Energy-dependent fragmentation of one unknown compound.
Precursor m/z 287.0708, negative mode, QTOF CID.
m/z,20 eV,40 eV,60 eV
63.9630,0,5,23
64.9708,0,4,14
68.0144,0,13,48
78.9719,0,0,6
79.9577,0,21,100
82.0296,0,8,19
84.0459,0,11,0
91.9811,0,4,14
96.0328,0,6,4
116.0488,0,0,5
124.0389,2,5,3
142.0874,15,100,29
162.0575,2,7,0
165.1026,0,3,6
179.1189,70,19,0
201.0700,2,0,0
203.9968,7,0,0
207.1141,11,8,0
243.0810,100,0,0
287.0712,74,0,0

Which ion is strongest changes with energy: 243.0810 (C10H15N2O3S-) at the low end, 79.9577 (O3S-) at the high end.
ADDUCT: [M-H]-
FRAGMENTS: 243.0810 C10H15N2O3S-, 142.0874 C7H12NO2-, 91.9811 CH2NO2S-, 84.0459 C4H6NO-, 82.0296 C4H4NO-, 79.9577 O3S-, 68.0144 C3H2NO-, 64.9708 HO2S-
FORMULA: C11H16N2O5S
NAME: 2-{1-[(1,2-oxazol-3-yl)methanesulfonyl]piperidin-2-yl}acetic acid
SMILES: O=C(O)CC1CCCCN1S(=O)(=O)Cc1ccon1
